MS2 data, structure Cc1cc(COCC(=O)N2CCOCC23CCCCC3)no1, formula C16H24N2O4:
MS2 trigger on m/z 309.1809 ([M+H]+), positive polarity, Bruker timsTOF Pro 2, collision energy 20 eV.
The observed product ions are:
pk 95.085 71 (C7H11+) | pk 96.045 43 (C5H6NO+) | pk 100.041 25 (C4H6NO2+) | pk 102.056 36 (C4H8NO2+) | pk 109.031 34 (C6H5O2+) | pk 112.039 26 (C5H6NO2+) | pk 126.056 50 (C6H8NO2+) | pk 156.139 40 (C9H18NO+) | pk 169.098 43 (C8H13N2O2+) | pk 197.082 126 | pk 197.092 1000 (C9H13N2O3+) | pk 215.103 592 (C9H15N2O4+) | pk 309.184 208 (C16H25N2O4+)
